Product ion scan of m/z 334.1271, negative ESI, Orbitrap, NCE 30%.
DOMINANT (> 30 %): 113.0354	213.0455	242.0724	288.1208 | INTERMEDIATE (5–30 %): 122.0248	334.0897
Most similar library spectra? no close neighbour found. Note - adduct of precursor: [M+HCOO]-. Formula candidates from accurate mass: C12H15N7O2 (+0.6 ppm), C9H19ClF3N5 (+2.7 ppm), C6H21Cl2N9 (-2.8 ppm), C9H16FN7O3 (-3.3 ppm); 11 CHNOPSFCl formulas within 5 ppm. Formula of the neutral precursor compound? C12H15N7O2.
